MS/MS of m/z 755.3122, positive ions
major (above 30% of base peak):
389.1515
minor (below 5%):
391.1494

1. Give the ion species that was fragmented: [2M+Na]+
2. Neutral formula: C18H26N2O4S
3. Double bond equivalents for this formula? 7
4. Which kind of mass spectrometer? Bruker timsTOF Pro 2
5. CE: 40 eV
6. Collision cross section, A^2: 258.3
